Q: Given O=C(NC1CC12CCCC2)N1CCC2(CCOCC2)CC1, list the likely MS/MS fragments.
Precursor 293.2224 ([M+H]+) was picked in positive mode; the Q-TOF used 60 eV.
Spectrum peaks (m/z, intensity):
> 30 % at m/z 77.039, 91.055, 79.055, 93.070, 95.086, 81.070, 110.097.
5–30 % at m/z 105.071, 140.108, 96.082, 82.065, 94.065, 109.101, 107.086, 108.082, 103.055.
